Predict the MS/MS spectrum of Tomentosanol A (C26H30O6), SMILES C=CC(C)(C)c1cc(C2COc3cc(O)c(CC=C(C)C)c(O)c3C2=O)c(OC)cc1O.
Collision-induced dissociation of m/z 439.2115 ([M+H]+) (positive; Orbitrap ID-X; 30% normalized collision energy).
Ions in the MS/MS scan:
[137.0596,2],[203.1068,7],[205.1224,100],[383.1491,5]
